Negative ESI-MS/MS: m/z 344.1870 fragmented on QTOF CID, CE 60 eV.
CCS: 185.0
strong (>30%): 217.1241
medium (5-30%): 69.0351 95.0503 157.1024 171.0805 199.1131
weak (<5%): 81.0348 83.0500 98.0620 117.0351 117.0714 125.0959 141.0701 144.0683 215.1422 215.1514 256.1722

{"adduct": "[M-H]-", "formula": "C20H27NO4", "smiles": "O=C(O)CC1CN(C(=O)CC2CCC(c3ccccc3)CC2)CCO1"}
